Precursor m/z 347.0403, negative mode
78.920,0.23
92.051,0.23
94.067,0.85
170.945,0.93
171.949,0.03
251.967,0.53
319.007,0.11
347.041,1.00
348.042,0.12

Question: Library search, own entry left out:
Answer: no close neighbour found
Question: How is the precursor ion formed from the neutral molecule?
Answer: [M-H]-
Question: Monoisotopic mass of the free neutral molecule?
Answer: 348.0473
Question: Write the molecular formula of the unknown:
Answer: C16H17BrN2O2
Question: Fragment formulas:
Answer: 251.967 C10H7BrNO2-, 170.945 C6H4BrO-, 94.067 C6H8N-, 92.051 C6H6N-, 78.920 Br-
Question: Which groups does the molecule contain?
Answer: amide, nitrile, benzene ring, aryl bromide
Question: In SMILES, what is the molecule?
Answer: N#CC1(C(=O)NC2CCOc3c(Br)cccc32)CCCC1
Question: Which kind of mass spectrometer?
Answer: Bruker timsTOF Pro 2
Question: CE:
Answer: 20/40/60 eV combined
Question: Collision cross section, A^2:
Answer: 174.7
